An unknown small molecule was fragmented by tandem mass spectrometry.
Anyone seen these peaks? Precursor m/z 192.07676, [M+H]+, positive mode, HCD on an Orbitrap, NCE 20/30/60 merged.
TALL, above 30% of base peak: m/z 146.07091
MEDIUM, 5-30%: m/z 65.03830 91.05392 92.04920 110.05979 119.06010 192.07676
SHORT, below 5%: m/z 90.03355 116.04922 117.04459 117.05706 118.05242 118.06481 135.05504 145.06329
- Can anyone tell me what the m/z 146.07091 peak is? C8H8N3+
- Annotated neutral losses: CH2O2 (formic acid (or H2O + CO)) to 146.07091
- Which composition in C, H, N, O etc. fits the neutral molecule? C9H9N3O2
- Ring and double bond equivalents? 7
- Any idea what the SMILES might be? Cc1cnc2c(cnn2CC(=O)O)c1
